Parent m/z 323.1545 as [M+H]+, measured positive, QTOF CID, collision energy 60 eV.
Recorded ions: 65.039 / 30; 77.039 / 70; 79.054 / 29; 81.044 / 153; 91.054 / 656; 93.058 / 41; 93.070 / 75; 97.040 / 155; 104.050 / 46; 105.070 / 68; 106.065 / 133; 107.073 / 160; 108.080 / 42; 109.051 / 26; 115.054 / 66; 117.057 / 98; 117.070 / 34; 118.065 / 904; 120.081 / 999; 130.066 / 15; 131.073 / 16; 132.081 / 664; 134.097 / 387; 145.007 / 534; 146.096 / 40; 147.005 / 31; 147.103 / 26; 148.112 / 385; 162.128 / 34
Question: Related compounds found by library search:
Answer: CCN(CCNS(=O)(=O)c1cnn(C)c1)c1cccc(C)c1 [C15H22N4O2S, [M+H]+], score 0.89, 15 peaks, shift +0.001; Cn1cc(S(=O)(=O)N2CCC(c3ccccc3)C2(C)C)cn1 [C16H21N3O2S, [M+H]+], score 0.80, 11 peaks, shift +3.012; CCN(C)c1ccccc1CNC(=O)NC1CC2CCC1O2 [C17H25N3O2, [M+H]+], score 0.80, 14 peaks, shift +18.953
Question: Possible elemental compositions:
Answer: C23H18N2 (+0.7 ppm), C15H22N4O2S (+2.7 ppm), C20H19FN2O (-2.8 ppm), C10H23ClN8S (+5.4 ppm); 39 CHNOPSFCl formulas within 10 ppm
Question: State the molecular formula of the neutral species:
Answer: C15H22N4O2S
Question: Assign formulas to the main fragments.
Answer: 132.081 C9H10N+, 120.081 C8H10N+, 118.065 C8H8N+
Question: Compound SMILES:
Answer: C(CNS(=O)(=O)c1cnn(C)c1)N(CC)c1ccccc1C
